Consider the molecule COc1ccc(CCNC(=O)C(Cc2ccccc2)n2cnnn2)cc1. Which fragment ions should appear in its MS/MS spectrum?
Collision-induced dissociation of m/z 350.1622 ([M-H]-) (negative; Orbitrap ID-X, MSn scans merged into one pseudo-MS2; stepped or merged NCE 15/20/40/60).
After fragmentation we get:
# high
188.082,97.028,69.020
# mid
96.020 [C3H2N3O-],41.014
